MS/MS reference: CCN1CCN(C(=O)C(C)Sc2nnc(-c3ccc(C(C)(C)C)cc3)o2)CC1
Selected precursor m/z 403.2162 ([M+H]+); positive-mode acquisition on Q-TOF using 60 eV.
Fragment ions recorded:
72.081:18[C4H10N+] 84.081:56[C5H10N+] 102.001:16[C3H4NOS+] 112.100:17[C6H12N2+] 113.108:37[C6H13N2+] 115.123:34[C6H15N2+] 144.081:21 161.097:100
Ion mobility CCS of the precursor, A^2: 205.2
